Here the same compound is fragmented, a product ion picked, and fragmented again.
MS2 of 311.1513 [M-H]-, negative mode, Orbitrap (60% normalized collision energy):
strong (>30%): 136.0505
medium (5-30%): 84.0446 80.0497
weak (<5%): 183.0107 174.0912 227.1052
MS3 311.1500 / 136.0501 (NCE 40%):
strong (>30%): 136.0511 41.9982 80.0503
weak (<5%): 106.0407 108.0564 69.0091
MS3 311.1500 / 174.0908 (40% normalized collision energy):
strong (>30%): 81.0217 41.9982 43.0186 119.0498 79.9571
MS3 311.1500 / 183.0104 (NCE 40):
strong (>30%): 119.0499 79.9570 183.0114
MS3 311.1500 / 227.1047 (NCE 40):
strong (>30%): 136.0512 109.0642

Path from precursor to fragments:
C17H19N4O2-, minus C4H6NO gives C13H13N3O-
Question: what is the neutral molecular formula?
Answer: C17H20N4O2
Question: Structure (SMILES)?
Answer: c1cc(C(=O)Nc2n[nH]c(C)c2C)ccc1CN1CCCC1=O
